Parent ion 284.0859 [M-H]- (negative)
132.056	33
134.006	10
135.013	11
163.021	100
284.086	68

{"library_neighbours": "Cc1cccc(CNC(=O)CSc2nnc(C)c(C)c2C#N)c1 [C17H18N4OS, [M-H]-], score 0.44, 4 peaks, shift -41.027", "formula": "C15H15N3OS", "fragments": "135.013 C7H5NS-, 134.006 C7H4NS-, 132.056 C7H6N3-", "rdbe": "10", "name": "3-({[4-(hydroxymethyl)phenyl]methyl}sulfanyl)-5,6-dimethylpyridazine-4-carbonitrile", "smiles": "Cc1nnc(SCc2ccc(CO)cc2)c(C#N)c1C", "instrument": "Bruker timsTOF Pro 2", "collision_energy": "20 eV", "ccs": "169.7"}
